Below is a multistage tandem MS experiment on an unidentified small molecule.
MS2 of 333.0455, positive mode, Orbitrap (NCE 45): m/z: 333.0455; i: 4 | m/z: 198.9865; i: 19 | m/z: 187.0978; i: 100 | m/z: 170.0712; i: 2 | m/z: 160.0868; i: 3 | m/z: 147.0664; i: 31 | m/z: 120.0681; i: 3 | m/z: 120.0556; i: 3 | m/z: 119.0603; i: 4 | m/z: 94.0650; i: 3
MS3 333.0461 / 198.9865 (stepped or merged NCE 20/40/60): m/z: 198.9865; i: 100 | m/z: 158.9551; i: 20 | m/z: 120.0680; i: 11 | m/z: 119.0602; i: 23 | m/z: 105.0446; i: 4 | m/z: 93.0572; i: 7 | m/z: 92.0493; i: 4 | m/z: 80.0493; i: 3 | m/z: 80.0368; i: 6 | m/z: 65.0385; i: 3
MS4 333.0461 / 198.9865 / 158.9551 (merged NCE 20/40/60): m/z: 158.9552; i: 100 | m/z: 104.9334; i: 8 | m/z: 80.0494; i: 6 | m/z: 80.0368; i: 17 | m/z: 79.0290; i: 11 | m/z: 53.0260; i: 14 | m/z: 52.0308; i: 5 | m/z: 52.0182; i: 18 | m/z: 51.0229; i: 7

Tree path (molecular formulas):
C13H14BrN6+, minus C6H6N4 gives C7H8BrN2+, minus C3H4 gives C4H4BrN2+
1. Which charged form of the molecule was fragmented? [M+H]+
2. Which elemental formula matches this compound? C13H13BrN6
3. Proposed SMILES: C1(Cn2cc(Br)cn2)CN(c2nccn3nccc23)C1
